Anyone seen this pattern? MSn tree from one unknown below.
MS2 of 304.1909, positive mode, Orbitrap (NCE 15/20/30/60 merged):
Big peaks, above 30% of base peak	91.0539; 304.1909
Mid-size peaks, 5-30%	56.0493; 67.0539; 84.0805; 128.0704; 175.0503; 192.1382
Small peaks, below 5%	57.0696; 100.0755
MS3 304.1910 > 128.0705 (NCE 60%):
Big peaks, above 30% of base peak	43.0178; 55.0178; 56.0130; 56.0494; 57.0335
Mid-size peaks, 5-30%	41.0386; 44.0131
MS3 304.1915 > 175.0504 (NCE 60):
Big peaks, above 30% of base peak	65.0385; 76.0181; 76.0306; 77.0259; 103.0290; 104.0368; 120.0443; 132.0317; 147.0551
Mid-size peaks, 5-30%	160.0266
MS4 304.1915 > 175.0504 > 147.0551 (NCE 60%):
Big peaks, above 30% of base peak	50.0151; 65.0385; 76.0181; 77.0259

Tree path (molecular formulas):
C18H26NO3+ -(C12H16O)-> C6H10NO2+
- Fragmented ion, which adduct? [M+H]+
- Formula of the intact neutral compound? C18H25NO3
- Which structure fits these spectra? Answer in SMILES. O=C(C1CCCOC1)N1CCC(OCc2ccccc2)CC1
